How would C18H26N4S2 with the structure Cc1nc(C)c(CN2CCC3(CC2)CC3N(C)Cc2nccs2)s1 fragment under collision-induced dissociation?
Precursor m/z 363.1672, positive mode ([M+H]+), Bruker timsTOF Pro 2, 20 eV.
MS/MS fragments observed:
110.097:39[C7H12N+] 126.038:60[C6H8NS+] 235.127:100[C13H19N2S+] 238.139:11[C12H20N3S+] 363.167:15[C18H27N4S2+]
